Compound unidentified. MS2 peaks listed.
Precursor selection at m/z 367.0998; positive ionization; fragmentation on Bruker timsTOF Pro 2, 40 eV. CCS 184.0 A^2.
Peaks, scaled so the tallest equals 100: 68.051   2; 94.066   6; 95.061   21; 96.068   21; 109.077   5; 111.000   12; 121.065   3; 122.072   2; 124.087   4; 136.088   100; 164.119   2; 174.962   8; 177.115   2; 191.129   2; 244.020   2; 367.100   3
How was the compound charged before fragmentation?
[M+H]+
Monoisotopic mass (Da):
366.0917
Which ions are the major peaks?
174.962 C6H4ClO2S+; 136.088 C7H10N3+; 124.087 C6H10N3+
State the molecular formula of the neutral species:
C16H19ClN4O2S
Molecular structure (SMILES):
c1(S(=O)(=O)N(CC=C)Cc2nc(C3CC3)nn2C)cccc(Cl)c1
What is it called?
3-chloro-N-[(3-cyclopropyl-1-methyl-1H-1,2,4-triazol-5-yl)methyl]-N-(prop-2-en-1-yl)benzene-1-sulfonamide
